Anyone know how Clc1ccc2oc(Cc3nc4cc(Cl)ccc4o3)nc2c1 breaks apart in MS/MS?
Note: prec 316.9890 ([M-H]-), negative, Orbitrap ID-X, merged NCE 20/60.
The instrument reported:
mz_values = [116.013, 151.990, 155.025, 191.001, 281.011, 316.987];
intensity_values = [5, 39, 3, 41, 4, 100];
annotation = ["C7H2NO-", "C7H3ClNO-", "", "", "C15H6ClN2O2-", "C15H7Cl2N2O2-"]
